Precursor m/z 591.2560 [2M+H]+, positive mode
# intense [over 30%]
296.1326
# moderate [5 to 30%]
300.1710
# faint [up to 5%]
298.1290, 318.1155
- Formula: C15H21NO3S
- Double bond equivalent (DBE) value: 6
- MS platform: Bruker timsTOF Pro 2
- Collision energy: 20 eV
- Collision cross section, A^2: 243.9
